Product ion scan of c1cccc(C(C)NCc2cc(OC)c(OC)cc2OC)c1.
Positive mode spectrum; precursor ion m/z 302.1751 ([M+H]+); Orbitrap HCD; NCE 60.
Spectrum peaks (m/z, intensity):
65.039 0.065, 78.046 0.115 "C6H6+", 79.054 0.066 "C6H7+", 80.062 0.070, 91.054 0.109 "C7H7+", 93.034 0.026, 95.049 0.026, 107.049 0.099 "C7H7O+", 108.057 0.143 "C7H8O+", 121.029 0.148 "C7H5O2+", 135.044 0.025 "C8H7O2+", 136.052 0.574 "C8H8O2+", 138.068 0.044 "C8H10O2+", 151.076 1.000 "C9H11O2+", 153.091 0.030 "C9H13O2+", 181.086 0.261 "C10H13O3+"
